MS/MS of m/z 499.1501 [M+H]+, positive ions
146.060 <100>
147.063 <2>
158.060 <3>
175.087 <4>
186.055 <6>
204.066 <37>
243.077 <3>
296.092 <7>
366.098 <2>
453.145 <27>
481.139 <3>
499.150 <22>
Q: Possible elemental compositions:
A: C19H29F6O4PS (0.0 ppm), C28H22N2O7 (+0.2 ppm), C16H20ClF5N10O (-0.4 ppm), C19H24F2N8O2S2 (-0.7 ppm); 228 CHNOPSFCl formulas within 5 ppm
Q: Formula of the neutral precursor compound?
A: C28H22N2O7
Q: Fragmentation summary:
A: 453.145 C27H21N2O5+; 204.066 C11H10NO3+; 146.060 C9H8NO+
Q: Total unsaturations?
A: 19
Q: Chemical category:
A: Neoflavones
Q: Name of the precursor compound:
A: EiM07-29406
Q: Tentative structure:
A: O=C(COc1ccc2c(-c3ccccc3)cc(=O)oc2c1)NC(Cc1c[nH]c2ccc(O)cc12)C(=O)O
Q: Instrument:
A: Orbitrap ID-X
Q: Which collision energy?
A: 20% (normalized)
